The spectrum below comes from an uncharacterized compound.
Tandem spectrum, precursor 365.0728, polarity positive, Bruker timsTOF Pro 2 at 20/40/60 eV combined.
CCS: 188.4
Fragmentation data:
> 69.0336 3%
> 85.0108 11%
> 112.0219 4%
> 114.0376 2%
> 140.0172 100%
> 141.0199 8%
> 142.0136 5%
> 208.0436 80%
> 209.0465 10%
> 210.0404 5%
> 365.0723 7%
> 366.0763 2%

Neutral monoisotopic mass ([M+H]+): 365.0728 - 1.0073 = 364.0655 Da
formula_candidates=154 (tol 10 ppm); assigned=C17H17ClN2O3S; error=+1.9 ppm; rdbe=10
Identify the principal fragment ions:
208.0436 C10H10NO2S+, loss of C7H8ClNO
140.0172 C6H6NOS+, loss of C11H12ClNO2
112.0219 C5H6NS+, loss of C12H12ClNO3
69.0336 C4H5O+, loss of C13H13ClN2O2S
Fragment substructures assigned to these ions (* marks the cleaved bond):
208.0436 *C(=O)c1sc(NC(=O)C2CC2)cc1C
112.0219 *Nc1cc(C)c(*)s1
69.0336 *C(=O)C1CC1
Our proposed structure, COc1ccc(Cl)cc1NC(=O)c1sc(NC(=O)C2CC2)cc1C, matches the formula C17H17ClN2O3S.
